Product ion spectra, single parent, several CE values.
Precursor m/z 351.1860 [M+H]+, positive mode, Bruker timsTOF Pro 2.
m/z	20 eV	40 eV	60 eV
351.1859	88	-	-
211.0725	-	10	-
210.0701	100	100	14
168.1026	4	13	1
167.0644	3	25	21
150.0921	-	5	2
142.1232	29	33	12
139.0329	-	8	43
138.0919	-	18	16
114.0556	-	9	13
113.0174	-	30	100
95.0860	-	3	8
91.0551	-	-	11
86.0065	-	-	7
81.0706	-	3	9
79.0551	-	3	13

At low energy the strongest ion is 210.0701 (C9H12N3OS+), but at high energy 113.0174 (C4H5N2S+) outgrows it.
1. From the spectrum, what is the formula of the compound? C17H26N4O2S
2. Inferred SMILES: C1CC(NC(=O)N2CCC3(CCCOC3)C2)CCN1c1nccs1
